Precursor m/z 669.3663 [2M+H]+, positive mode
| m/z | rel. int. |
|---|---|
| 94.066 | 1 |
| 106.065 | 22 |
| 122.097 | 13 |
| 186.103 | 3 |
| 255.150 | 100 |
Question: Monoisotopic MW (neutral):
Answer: 334.1794
Question: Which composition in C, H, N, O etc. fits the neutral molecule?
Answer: C20H22N4O
Question: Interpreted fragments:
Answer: 255.150 C16H19N2O+; 186.103 C11H12N3+; 122.097 C8H12N+; 106.065 C7H8N+
Question: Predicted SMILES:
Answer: CCN(C(=O)Cc1ccc(NCc2ncc[nH]2)cc1)c1ccccc1
Question: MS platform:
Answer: Bruker timsTOF Pro 2
Question: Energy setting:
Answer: 60 eV
Question: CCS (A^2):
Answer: 264.4
